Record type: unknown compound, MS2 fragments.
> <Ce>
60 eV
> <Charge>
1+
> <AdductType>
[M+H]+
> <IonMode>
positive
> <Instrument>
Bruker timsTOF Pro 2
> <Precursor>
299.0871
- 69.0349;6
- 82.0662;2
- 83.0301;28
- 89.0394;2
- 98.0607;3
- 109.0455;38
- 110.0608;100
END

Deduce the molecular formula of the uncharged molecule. C13H15FN2O3S
Which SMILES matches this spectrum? c1(F)ccc(S(=O)(=O)NCc2nc(C)c(C)o2)cc1C
